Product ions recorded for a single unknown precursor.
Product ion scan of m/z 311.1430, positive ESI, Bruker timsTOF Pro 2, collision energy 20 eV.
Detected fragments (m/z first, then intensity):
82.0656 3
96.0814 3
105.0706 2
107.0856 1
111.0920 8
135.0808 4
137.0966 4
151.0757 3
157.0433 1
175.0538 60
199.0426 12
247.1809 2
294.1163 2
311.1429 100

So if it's [M+H]+, the molecule itself is 311.1430 - 1.0073 = 310.1357 Da.
37 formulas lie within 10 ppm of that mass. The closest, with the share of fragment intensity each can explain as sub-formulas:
C13H16F2N6O +1.2 ppm, 89%
C15H22N2O3S +2.0 ppm, 95%
C10H17F3N6O2 -2.5 ppm, 79%
C9H23N6O2PS +5.3 ppm, 82%
C10H20F2N6OS -9.7 ppm, 77%
Formula C15H22N2O3S matches the most product ion signal (+2.0 ppm, 6 rings plus double bonds).
So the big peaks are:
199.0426 C9H11O3S+, loss of C6H12N2
175.0538 C6H11N2O2S+, loss of C9H12O
137.0966 C9H13O+, loss of C6H10N2O2S
135.0808 C9H11O+, loss of C6H12N2O2S
111.0920 C6H11N2+, loss of C9H12O3S
96.0814 C6H10N+, loss of C9H13NO3S
82.0656 C5H8N+, loss of C10H15NO3S
For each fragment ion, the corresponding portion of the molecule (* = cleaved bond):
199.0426 *S(=O)(=O)c1c(C)cc(C)cc1OC
175.0538 *S(=O)(=O)N1CCC2CNCC21
137.0966 *c1c(C)cc(C)cc1OC
135.0808 *c1c(C)cc(C)cc1OC
Identified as COc1cc(C)cc(C)c1S(=O)(=O)N1CCC2CNCC21 (molecular formula C15H22N2O3S).
